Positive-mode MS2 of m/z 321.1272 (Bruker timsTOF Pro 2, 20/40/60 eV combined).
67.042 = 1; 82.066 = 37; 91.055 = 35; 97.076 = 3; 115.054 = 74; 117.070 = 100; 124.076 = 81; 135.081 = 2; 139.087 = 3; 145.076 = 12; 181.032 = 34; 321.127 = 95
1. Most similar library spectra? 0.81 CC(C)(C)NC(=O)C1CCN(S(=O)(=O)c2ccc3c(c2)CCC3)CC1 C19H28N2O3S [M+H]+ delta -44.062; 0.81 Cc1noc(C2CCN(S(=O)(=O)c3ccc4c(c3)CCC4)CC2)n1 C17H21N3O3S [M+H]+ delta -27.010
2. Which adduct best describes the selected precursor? [M+H]+
3. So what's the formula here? C16H20N2O3S
4. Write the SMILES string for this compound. Cc1noc(C)c1CCNS(=O)(=O)c1ccc2c(c1)CCC2
